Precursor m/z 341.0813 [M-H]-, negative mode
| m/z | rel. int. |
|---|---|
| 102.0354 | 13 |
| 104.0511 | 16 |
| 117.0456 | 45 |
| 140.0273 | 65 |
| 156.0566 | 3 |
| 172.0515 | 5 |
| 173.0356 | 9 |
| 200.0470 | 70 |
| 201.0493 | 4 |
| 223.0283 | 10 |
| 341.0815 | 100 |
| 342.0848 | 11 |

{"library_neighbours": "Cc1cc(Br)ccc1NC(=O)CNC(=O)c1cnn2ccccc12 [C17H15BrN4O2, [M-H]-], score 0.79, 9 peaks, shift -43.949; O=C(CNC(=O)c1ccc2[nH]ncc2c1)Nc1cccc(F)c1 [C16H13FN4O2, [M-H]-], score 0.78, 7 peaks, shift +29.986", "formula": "C17H15ClN4O2", "smiles": "Cc1ccc(NC(=O)CNC(=O)c2cnn3ccccc23)c(Cl)c1", "instrument": "Bruker timsTOF Pro 2", "collision_energy": "stepped 20/40/60 eV", "ccs": "181.9"}
